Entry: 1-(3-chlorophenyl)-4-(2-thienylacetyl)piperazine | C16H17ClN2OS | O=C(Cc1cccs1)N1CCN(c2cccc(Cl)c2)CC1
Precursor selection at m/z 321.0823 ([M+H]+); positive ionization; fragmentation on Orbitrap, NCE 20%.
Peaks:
[197.084, 100] C10H14ClN2+; [321.082, 71] C16H18ClN2OS+; [97.010, 15] C5H5S+; [278.040, 11] C14H13ClNOS+; [125.005, 5] C6H5OS+; [194.063, 4] C10H12NOS+; [195.068, 3] C10H12ClN2+
